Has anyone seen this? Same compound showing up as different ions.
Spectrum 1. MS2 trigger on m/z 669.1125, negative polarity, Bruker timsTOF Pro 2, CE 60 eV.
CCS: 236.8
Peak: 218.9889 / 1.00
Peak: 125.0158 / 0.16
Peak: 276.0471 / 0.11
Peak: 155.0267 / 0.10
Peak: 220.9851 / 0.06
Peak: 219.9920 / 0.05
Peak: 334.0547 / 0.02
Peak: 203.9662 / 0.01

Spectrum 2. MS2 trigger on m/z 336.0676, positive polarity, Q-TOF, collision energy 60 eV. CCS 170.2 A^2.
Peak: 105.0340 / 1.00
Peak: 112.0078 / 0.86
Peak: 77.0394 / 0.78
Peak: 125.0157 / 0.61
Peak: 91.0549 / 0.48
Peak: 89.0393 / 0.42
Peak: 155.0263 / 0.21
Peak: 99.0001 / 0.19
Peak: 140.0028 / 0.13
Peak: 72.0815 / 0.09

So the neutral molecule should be 335.0599 from 669.1125 as [2M-H]-, 335.0603 from 336.0676 as [M+H]+.
{"formula": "C13H18ClNO5S", "fragments": "from the [2M-H]- precursor, 276.0471 C11H15ClNO3S-, 218.9889 C8H8ClO3S-, 155.0267 C8H8ClO-, 125.0158 C7H6Cl-", "smiles": "CCCN(CC(=O)O)S(=O)(=O)c1cc(Cl)c(OC)cc1C", "name": "2-(N-propyl-5-chloro-4-methoxy-2-methylbenzenesulfonamido)acetic acid"}
